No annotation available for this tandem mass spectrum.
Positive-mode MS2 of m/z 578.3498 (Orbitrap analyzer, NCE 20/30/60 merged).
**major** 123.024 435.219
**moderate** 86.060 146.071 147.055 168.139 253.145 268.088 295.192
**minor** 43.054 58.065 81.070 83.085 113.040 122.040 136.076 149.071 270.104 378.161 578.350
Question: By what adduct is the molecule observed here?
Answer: [M+H]+
Question: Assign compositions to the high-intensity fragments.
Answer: 435.219 C25H28FN4O2+; 295.192 C18H23N4+; 268.088 C15H11FN3O+; 168.139 C10H18NO+; 123.024 C7H4FO+; 86.060 C4H8NO+; 58.065 C3H8N+
Question: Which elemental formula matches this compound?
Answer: C33H44FN5O3
Question: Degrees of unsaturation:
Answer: 14
Question: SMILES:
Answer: CC(C)NC(=O)C1CCC(n2c(NC(=O)c3ccc(F)cc3)nc3ccc(CN4CCC(C(C)(C)O)CC4)cc32)CC1
Question: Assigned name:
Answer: Belizatinib
